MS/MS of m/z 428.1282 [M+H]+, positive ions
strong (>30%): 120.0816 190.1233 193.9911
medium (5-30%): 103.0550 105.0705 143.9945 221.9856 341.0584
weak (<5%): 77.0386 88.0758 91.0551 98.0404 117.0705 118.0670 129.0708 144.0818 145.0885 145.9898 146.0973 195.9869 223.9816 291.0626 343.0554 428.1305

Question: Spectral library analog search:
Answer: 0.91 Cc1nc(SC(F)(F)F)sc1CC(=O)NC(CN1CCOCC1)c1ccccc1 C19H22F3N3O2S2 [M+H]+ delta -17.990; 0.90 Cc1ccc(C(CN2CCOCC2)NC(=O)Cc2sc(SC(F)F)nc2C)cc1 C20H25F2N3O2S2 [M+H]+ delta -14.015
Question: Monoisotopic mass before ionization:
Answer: 427.1200
Question: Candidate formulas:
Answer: C19H23F2N3O2S2 (+2.2 ppm), C13H25F3NO9P (-2.3 ppm), C20H24Cl2FN3O2 (-4.8 ppm), C13H26ClF3N3O5P (-9.7 ppm); 219 CHNOPSFCl formulas within 10 ppm
Question: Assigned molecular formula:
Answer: C19H23F2N3O2S2
Question: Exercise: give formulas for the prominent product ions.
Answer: 341.0584 C15H15F2N2OS2+; 221.9856 C7H6F2NOS2+; 193.9911 C6H6F2NS2+
Question: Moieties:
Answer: amide; tertiary amine; thioether; benzene ring; morpholine; thiazole
Question: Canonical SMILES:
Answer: Cc1nc(SC(F)F)sc1CC(=O)NC(CN1CCOCC1)c1ccccc1
Question: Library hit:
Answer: 2-{2-[(difluoromethyl)sulfanyl]-4-methyl-1,3-thiazol-5-yl}-N-[2-(morpholin-4-yl)-1-phenylethyl]acetamide
Question: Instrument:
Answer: Bruker timsTOF Pro 2
Question: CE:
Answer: 40 eV
Question: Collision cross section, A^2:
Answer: 196.8
